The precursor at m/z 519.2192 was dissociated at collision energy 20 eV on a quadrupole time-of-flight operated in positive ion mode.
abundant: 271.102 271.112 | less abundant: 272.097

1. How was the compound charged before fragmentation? [2M+Na]+
2. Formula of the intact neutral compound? C13H16N2O3
